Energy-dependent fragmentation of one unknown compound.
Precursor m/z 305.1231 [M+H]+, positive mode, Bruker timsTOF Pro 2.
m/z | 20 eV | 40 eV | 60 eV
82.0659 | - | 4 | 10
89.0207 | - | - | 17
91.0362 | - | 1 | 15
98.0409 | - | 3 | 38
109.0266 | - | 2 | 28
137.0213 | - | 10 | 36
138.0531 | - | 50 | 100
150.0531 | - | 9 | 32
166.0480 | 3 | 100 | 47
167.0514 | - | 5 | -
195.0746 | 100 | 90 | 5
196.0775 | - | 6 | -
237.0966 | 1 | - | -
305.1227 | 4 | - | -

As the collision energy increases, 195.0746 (C7H10F3N2O+) gives way to 138.0531 (C5H7F3N+) as the dominant ion.
{"fragments": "195.0746 C7H10F3N2O+, 166.0480 C6H7F3NO+, 150.0531 C6H7F3N+, 138.0531 C5H7F3N+, 137.0213 C5H4F3O+, 109.0266 C4H4F3+, 91.0362 C4H5F2+, 89.0207 C4H3F2+", "formula": "C12H15F3N4O2", "name": "(3S,4S)-1-[(5-cyclopropyl-1,2,4-oxadiazol-3-yl)methyl]-4-(trifluoromethyl)pyrrolidine-3-carboxamide", "smiles": "NC(=O)C1CN(Cc2noc(C3CC3)n2)CC1C(F)(F)F"}
